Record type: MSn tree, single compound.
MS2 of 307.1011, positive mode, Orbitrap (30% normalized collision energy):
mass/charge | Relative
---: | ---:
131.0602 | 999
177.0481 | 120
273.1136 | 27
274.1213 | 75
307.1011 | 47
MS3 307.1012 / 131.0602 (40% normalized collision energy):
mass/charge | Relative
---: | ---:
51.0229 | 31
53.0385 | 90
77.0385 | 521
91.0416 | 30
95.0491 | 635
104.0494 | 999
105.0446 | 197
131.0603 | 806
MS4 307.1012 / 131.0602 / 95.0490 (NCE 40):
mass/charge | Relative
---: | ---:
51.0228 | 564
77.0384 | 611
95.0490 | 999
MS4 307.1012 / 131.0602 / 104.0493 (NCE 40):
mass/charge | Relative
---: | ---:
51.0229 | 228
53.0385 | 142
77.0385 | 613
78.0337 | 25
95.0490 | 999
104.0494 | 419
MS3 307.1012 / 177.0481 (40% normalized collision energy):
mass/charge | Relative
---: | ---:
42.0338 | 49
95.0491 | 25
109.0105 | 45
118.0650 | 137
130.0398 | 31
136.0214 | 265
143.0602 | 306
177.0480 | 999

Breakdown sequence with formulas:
C17H15N4S+, minus C9H8N2S gives C8H7N2+, minus CHN gives C7H6N+
C17H15N4S+, minus C8H6N2 gives C9H9N2S+
Precursor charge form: [M+H]+. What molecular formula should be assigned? C17H14N4S. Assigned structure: Cc1nc(SCc2nc3ccccc3[nH]2)c2ccccc2n1.
